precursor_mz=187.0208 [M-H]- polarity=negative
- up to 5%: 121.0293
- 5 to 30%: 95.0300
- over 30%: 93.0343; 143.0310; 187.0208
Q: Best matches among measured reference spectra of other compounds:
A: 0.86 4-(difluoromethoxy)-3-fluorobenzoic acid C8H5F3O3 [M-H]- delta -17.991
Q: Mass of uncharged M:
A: 188.0285
Q: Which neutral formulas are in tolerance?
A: C6H8F4S (-1.1 ppm), C5H11Cl2FN2 (-1.4 ppm), C8H6F2O3 (-2.3 ppm), C11H5FO2 (+3.8 ppm)
Q: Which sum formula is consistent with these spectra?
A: C8H6F2O3
Q: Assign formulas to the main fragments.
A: 143.0310 C7H5F2O-; 95.0300 C6H4F-; 93.0343 C6H5O-
Q: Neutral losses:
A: CO2 (carbon dioxide) to 143.0310
Q: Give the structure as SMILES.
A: O=C(O)c1cccc(OC(F)F)c1
Q: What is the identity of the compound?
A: 3-(Difluoromethoxy)benzoic acid
Q: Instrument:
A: Orbitrap ID-X
Q: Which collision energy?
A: NCE 20%
